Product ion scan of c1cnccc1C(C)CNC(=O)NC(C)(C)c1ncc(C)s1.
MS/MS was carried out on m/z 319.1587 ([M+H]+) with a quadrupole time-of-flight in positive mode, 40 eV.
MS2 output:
140.0537:100 "C7H10NS+"
120.0816:19 "C8H10N+"
73.0110:6
142.0502:5
100.0223:3 "C4H6NS+"
108.0815:2 "C7H10N+"
CCS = 169.1
